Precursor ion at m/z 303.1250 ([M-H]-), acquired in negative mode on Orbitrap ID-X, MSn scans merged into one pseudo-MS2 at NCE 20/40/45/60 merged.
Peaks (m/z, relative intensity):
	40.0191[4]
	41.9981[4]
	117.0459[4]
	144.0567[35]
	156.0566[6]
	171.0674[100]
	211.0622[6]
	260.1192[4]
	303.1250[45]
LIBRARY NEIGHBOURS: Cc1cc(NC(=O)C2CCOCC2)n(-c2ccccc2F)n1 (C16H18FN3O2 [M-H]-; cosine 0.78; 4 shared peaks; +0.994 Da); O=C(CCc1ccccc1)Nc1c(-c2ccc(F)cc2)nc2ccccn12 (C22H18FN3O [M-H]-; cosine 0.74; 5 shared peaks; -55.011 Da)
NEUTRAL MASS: 304.1324
FORMULA: C18H16N4O
FRAGMENTS: 211.0622 C11H7N4O-; 171.0674 C9H7N4-; 156.0566 C9H6N3-; 41.9981 CNO-; 40.0191 C2H2N-
NEUTRAL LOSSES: C7H8 (toluene) to 211.0622
GROUPS: amide; benzene ring; pyridine; pyrimidine
SMILES: c1ccc(-c2ncc(NC(=O)CCc3ccccc3)cn2)cn1
NAME: 3-PHENYL-N-[2-(PYRIDIN-3-YL)PYRIMIDIN-5-YL]PROPANAMIDE
